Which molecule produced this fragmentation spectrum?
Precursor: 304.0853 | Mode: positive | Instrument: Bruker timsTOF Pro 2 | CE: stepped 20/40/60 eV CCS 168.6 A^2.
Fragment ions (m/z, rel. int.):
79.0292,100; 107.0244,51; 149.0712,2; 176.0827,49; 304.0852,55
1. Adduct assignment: [M+H]+
2. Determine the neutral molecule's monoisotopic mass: 303.0775
3. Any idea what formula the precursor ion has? C15H15ClN3O2+
4. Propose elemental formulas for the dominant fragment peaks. 176.0827 C9H10N3O+; 107.0244 C5H3N2O+; 79.0292 C4H3N2+
5. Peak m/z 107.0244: C5H3N2O+
6. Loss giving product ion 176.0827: C6H5ClO
7. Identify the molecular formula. C15H14ClN3O2
8. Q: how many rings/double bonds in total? 10
9. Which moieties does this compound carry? amide; benzene ring; pyrrolidine; aryl chloride
10. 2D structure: n1ccncc1C(=O)N1CCC(Oc2cccc(Cl)c2)C1
